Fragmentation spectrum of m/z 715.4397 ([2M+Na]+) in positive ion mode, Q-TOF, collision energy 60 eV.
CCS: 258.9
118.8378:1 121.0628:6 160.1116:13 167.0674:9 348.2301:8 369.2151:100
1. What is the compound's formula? C20H30N2O3
2. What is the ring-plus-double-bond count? 7
3. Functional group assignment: amide, alcohol, tertiary amine, benzene ring, pyrrolidine
4. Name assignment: N-[(1-benzyl-3-hydroxypyrrolidin-3-yl)methyl]-1-hydroxy-N,3,3-trimethylcyclobutane-1-carboxamide
5. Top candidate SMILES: CN(CC1(O)CCN(Cc2ccccc2)C1)C(=O)C1(O)CC(C)(C)C1
